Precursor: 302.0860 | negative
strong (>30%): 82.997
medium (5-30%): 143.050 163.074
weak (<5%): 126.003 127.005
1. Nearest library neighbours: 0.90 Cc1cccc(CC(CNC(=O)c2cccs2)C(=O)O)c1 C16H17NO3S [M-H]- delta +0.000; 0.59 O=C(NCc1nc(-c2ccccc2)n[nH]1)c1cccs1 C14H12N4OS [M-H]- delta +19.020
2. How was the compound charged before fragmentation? [M-H]-
3. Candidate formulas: C7H19FN5O3PS (+0.8 ppm), C16H17NO3S (+1.2 ppm), C14H19F2NS2 (+1.9 ppm), C14H14FN5S (-7.0 ppm), C8H13F4N5O3 (-7.2 ppm); 46 CHNOPSFCl formulas within 10 ppm
4. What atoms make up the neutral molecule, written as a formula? C16H17NO3S
5. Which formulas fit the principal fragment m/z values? 143.050 C10H7O-; 126.003 C5H4NOS-; 82.997 C4H3S-
6. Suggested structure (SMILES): Cc1ccccc1CC(CNC(=O)c1ccsc1)C(=O)O
7. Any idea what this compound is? 2-[(2-methylphenyl)methyl]-3-[(thiophen-3-yl)formamido]propanoic acid
8. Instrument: Bruker timsTOF Pro 2
9. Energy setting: 60 eV
10. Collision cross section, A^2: 175.4
